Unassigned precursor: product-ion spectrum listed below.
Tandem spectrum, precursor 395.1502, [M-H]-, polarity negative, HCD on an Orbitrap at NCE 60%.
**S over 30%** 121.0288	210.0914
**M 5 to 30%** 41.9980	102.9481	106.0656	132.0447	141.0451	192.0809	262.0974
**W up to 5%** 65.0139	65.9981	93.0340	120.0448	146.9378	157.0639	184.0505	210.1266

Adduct [M-H]- -> M = 395.1502 + 1.0073 = 396.1575 Da
Of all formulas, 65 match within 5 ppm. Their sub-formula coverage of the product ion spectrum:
C11H25ClN10O2S +0.9 ppm, 88%
C14H18F2N10O2 -1.9 ppm, 94%
C24H20N4O2 -2.9 ppm, 94%
C15H22FN8O2P -3.2 ppm, 94%
Result: C24H20N4O2 (-2.9 ppm, RDBE 17). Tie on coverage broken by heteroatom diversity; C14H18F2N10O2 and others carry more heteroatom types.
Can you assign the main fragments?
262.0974 C16H12N3O-, loss of C8H7NO
141.0451 C9H5N2-, loss of C15H14N2O2
132.0447 C8H6NO-, loss of C16H13N3O
106.0656 C7H8N-, loss of C17H11N3O2
41.9980 CNO-, loss of C23H19N3O; cyanate
Substructure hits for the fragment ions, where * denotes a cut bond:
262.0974 *c1cnn(-c2ccccc2)c1NC(=O)c1ccccc1
141.0451 *c1cnn(-c2ccccc2)c1*
132.0447 *C(=O)Nc1ccccc1C
106.0656 *Nc1ccccc1C
The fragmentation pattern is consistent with Cc1ccccc1NC(=O)c1cnn(-c2ccccc2)c1NC(=O)c1ccccc1, formula C24H20N4O2.
